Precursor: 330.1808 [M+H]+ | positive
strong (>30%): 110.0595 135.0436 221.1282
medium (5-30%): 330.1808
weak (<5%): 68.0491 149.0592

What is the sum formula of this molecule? C18H23N3O3. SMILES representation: COc1ccccc1C(=O)N1CCN(Cc2c(C)noc2C)CC1. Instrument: Orbitrap ID-X. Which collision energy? NCE 20%.
